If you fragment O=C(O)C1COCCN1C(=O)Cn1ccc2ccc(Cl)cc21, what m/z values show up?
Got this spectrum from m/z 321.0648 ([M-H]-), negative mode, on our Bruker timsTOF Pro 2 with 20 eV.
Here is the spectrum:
164.0272:8 208.0168:100 277.0763:14 321.0667:5
